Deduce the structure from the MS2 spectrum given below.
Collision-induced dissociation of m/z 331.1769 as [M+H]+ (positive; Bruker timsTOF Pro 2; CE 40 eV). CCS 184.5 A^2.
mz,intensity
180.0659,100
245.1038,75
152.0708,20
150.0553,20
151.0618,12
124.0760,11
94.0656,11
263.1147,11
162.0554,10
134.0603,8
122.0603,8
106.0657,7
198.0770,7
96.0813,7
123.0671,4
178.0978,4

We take [M+H]+, so the intact neutral weighs 331.1769 - 1.0073 = 330.1696 Da.
Considering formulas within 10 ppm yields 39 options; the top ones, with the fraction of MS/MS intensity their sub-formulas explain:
C10H22N10OS -0.8 ppm, 98%
C17H22N4O3 +1.3 ppm, 100%
C12H23ClN8O +3.9 ppm, 98%
On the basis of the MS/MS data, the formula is C17H22N4O3 (+1.3 ppm; 9 rings and double bonds).
Breaking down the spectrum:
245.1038 C12H13N4O2+, loss of C5H10O
180.0659 C9H10NO3+, loss of C8H13N3
152.0708 C8H10NO2+, loss of C9H13N3O
151.0618 C6H7N4O+, loss of C11H16O2
150.0553 C8H8NO2+, loss of C9H15N3O
Substructures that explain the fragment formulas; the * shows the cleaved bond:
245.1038 *c1nc(C(=O)Nc2ccnn2C(C)C2CC2)co1
180.0659 *C(=O)c1coc(C2CCOCC2)n1
152.0708 *c1coc(C2CCOCC2)n1
150.0553 *c1coc(C2CCOCC2)n1
Result: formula C17H22N4O3, SMILES CC(C1CC1)n1nccc1NC(=O)c1coc(C2CCOCC2)n1
Stereochemical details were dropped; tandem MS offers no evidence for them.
